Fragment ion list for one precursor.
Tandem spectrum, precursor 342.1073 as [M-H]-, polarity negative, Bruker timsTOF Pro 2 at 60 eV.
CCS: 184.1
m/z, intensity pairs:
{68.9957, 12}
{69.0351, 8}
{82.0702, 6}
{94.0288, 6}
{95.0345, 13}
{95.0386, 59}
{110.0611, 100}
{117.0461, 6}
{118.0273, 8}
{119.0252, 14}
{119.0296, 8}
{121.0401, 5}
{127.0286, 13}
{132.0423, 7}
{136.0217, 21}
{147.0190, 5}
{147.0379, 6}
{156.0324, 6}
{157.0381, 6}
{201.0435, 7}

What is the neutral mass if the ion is [M-H]-? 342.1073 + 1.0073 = 343.1146 Da.
Of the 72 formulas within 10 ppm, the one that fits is C15H16F3N3O3 (+0.6 ppm, RDBE 8).
Major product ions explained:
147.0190 C7H3N2O2-, loss of C8H12F3NO
127.0286 C8H3N2-, loss of C7H12F3NO3
121.0401 C6H5N2O-, loss of C9H10F3NO2
119.0252 C6H3N2O-, loss of C9H12F3NO2
117.0461 C7H5N2-, loss of C8H10F3NO3
110.0611 C6H8NO-, loss of C9H7F3N2O2
94.0288 C5H4NO-, loss of C10H11F3N2O2
68.9957 CF3-, loss of C14H15N3O3
Annotated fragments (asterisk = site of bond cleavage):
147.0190 *Oc1ncccc1CNC(*)=O
121.0401 *NCc1cccnc1O*
119.0252 *NCc1cccnc1O*
110.0611 *c1oc(CC)nc1C
Name: 2-ethyl-4-methyl-N-{[2-(2,2,2-trifluoroethoxy)pyridin-3-yl]methyl}-1,3-oxazole-5-carboxamide; Formula: C15H16F3N3O3; SMILES: CCc1nc(C)c(C(=O)NCc2cccnc2OCC(F)(F)F)o1
